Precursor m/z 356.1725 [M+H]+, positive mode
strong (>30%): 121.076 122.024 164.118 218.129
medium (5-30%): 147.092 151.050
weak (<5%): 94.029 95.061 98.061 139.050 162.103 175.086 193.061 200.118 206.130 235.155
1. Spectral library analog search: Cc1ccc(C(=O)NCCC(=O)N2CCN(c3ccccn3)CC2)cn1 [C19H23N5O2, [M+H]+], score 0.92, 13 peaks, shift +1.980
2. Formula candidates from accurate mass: C18H21N5O3 (+2.2 ppm), C18H21F4N3 (-5.5 ppm), C17H25NO7 (+6.0 ppm), C16H31Cl2NO3 (-8.1 ppm), C12H26ClN5O5 (+8.4 ppm); 46 CHNOPSFCl formulas within 10 ppm
3. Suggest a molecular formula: C18H21N5O3
4. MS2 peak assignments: 218.129 C12H16N3O+, 164.118 C9H14N3+, 147.092 C9H11N2+, 122.024 C6H4NO2+, 121.076 C7H9N2+
5. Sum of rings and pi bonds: 11
6. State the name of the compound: 6-hydroxy-N-{3-oxo-3-[4-(pyridin-2-yl)piperazin-1-yl]propyl}pyridine-3-carboxamide
7. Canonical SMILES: O=C(NCCC(=O)N1CCN(c2ccccn2)CC1)c1ccc(O)nc1
8. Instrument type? Bruker timsTOF Pro 2
9. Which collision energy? 40 eV
10. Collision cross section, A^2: 178.4
